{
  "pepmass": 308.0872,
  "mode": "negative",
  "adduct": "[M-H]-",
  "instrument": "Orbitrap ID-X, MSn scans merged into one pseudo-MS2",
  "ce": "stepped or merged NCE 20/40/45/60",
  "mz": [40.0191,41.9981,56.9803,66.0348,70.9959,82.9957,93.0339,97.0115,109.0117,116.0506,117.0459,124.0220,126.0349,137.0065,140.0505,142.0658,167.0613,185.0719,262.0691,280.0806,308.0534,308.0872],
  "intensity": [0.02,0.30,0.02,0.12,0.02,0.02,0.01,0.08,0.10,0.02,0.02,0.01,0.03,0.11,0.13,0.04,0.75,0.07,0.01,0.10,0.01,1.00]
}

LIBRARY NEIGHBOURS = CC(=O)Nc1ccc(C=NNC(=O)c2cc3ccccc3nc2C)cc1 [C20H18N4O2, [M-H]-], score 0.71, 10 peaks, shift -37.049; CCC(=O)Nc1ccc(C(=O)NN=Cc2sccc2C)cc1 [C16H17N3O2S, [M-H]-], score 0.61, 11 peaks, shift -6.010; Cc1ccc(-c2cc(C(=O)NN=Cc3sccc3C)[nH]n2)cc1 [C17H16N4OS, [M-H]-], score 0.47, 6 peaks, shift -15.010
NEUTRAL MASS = 309.0936
CANDIDATE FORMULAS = C8H15F4N3O5 (-1.0 ppm), C12H18F2NO4P (+1.1 ppm), C6H18ClF2N7OS (-1.7 ppm), C11H14F3N3O4 (+2.7 ppm), C17H15N3OS (+2.9 ppm); 25 CHNOPSFCl formulas within 5 ppm
FORMULA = C17H15N3OS
PRECURSOR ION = C17H14N3OS-
FRAGMENTS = 167.0613 C11H7N2-; 140.0505 C10H6N-; 41.9981 CNO-
SMILES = c1(C=NNC(=O)c2ccc(-n3cccc3)cc2)sccc1C
